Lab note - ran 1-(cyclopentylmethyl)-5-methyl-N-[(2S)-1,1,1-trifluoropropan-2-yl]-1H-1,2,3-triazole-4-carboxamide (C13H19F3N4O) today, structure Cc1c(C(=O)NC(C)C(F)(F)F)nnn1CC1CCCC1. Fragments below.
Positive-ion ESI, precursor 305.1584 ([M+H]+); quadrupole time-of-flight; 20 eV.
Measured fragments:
83.0855 10 C6H11+
124.1125 12
136.1124 9
167.0794 2
192.1139 100 C10H14N3O+
195.0733 3
210.1244 7
223.0813 5 C7H10F3N4O+
305.1586 33 C13H20F3N4O+
